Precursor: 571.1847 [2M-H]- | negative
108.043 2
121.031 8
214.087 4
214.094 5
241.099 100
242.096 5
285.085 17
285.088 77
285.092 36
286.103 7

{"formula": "C15H14N2O4", "precursor_ion": "C30H27N4O8-", "name": "1-{[(2-phenyl-1,3-oxazol-4-yl)methyl]carbamoyl}cyclopropane-1-carboxylic acid", "smiles": "O=C(O)C1(C(=O)NCc2coc(-c3ccccc3)n2)CC1", "instrument": "Bruker timsTOF Pro 2", "collision_energy": "20/40/60 eV combined", "ccs": "241.8"}
